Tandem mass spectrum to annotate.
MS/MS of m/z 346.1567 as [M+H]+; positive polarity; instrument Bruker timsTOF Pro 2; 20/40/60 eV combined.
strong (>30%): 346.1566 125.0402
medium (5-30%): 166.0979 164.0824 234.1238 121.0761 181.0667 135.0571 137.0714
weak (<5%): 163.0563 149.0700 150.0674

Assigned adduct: [M+H]+. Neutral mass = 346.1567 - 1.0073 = 345.1494 Da.
formula_candidates=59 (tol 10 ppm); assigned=C18H20FN3O3; error=+1.6 ppm; rdbe=10
Fragment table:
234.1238 C12H16N3O2+, loss of C6H5FO
181.0667 C10H10FO2+, loss of C8H11N3O
166.0979 C8H12N3O+, loss of C10H9FO2
164.0824 C8H10N3O+, loss of C10H11FO2
137.0714 C7H9N2O+, loss of C11H12FNO2
125.0402 C7H6FO+, loss of C11H15N3O2
121.0761 C7H9N2+, loss of C11H12FNO3
Bond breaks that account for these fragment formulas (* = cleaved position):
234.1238 *CCCC(=O)N1CCc2nn(C)c(=O)cc2C1
181.0667 *C(=O)CCCc1ccc(O)c(F)c1
166.0979 *N1CCc2nn(C)c(=O)cc2C1
164.0824 *N1CCc2nn(C)c(=O)cc2C1
Verdict: Cn1nc2c(cc1=O)CN(C(=O)CCCc1ccc(O)c(F)c1)CC2 (formula C18H20FN3O3).
